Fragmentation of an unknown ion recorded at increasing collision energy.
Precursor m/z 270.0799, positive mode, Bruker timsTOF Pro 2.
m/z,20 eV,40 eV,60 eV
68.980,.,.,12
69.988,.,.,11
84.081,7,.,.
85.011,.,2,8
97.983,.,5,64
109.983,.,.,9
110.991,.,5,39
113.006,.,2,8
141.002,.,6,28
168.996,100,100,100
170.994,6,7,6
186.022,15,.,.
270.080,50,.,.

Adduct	[M+H]+
Fragments	186.022 C7H8NO3S+, 168.996 C7H5O3S+, 141.002 C6H5O2S+, 110.991 C5H3OS+, 97.983 C4H2OS+
Formula	C12H15NO4S
Smiles	COC(=O)c1ccc(C(=O)NC2CCOC2C)s1
